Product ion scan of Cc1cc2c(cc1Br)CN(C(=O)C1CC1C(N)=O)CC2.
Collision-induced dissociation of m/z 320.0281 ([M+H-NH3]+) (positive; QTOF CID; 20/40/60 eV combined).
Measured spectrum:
(115.055, 50), (129.070, 55), (130.067, 13), (130.078, 96), (144.082, 16), (173.084, 18), (241.110, 100), (320.028, 85)
